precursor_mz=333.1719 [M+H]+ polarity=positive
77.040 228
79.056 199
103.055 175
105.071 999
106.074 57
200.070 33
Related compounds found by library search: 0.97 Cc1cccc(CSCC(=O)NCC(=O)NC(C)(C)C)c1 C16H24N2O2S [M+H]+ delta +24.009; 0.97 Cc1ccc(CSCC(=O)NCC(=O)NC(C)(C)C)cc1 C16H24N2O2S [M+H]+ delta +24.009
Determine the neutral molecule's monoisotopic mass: 332.1637
Candidate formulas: C12H22ClFN8 (+1.9 ppm), C20H20N4O (+2.7 ppm), C12H24N6O3S (+4.7 ppm), C17H24N4OS (-7.4 ppm), C12H27ClF2N4S (+10.0 ppm); 42 CHNOPSFCl formulas within 10 ppm
Provide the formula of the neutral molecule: C20H20N4O
Output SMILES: CCCc1nc2c3ccccc3n(Cc3ccc(C)cc3)c(=O)n2n1
Which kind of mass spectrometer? Bruker timsTOF Pro 2
Energy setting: 60 eV
CCS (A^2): 184.7
